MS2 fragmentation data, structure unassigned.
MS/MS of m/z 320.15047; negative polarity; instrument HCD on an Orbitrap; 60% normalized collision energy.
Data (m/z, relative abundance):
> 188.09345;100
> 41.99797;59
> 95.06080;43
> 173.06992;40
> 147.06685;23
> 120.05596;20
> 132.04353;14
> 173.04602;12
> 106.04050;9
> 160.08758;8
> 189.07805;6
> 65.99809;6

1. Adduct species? [M-H]-
2. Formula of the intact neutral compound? C18H19N5O
3. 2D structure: Cc1ccc(C)c(C(=O)Nc2cnc(-n3nc(C)cc3C)nc2)c1
